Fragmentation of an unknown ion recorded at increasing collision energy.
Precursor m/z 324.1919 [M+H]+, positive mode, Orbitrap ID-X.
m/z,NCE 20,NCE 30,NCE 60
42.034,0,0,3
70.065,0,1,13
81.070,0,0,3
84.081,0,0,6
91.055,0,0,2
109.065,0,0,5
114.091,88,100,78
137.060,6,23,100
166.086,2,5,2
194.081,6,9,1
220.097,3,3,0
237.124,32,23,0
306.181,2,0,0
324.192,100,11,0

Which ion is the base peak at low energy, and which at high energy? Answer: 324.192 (C16H26N3O4+) and 137.060 (C8H9O2+), respectively.
{"formula": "C16H25N3O4", "smiles": "COc1cccc(CNCCN2CCOCC2)c1OCC(N)=O", "name": "2-[2-methoxy-6-({[2-(morpholin-4-yl)ethyl]amino}methyl)phenoxy]acetamide"}
